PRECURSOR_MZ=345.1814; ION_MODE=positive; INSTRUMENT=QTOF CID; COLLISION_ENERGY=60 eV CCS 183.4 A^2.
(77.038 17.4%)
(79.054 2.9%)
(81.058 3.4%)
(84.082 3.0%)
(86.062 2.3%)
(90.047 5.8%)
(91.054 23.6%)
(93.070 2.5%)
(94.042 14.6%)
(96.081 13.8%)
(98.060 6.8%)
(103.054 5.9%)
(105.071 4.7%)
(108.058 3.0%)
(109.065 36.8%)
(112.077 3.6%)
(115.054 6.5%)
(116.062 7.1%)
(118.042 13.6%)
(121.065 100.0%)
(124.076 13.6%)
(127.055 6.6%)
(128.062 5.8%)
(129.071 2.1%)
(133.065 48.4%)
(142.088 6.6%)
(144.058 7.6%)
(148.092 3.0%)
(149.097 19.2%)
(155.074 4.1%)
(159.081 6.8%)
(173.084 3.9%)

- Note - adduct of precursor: [M+H]+
- Formulas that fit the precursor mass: C19H24N2O4 (+1.5 ppm), C9H23ClF2N10 (-6.5 ppm), C15H30ClFO5 (-7.1 ppm); 52 CHNOPSFCl formulas within 10 ppm
- Which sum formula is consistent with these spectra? C19H24N2O4
- Peak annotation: 133.065 C9H9O+; 121.065 C8H9O+; 109.065 C7H9O+
- What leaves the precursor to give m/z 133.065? C10H16N2O3
- Propose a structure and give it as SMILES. COc1ccc(C2(C(=O)N3CC(N4CCCC4=O)C3)CC(O)C2)cc1
- Putative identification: 1-{1-[(1r,3r)-3-hydroxy-1-(4-methoxyphenyl)cyclobutanecarbonyl]azetidin-3-yl}pyrrolidin-2-one
